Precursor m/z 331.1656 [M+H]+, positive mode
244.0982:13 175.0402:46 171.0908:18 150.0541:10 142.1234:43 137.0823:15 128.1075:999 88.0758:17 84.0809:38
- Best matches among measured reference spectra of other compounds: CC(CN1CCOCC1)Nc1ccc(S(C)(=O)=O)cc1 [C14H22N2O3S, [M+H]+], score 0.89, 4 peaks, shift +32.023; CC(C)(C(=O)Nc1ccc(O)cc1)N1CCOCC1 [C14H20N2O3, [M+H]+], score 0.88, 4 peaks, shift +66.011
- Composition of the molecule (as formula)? C18H22N2O4
- Give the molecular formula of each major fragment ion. 175.0402 C10H7O3+; 142.1234 C8H16NO+; 128.1075 C7H14NO+
- Canonical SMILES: CC(C)(CNC(=O)c1coc2ccccc2c1=O)N1CCOCC1
- MS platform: Bruker timsTOF Pro 2
- Collision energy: 40 eV
- CCS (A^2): 175.8
